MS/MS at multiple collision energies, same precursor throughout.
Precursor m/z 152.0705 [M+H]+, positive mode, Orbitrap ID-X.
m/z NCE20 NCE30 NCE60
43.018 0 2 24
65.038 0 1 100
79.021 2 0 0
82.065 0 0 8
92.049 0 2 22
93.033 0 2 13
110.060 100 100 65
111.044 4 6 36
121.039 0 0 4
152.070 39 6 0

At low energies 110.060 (C6H8NO+) dominates the spectrum; 65.038 (C5H5+) does so at high energies.
{"formula": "C8H9NO2", "smiles": "c1cc(O)cc(NC(C)=O)c1", "name": "3-Acetamidophenol"}
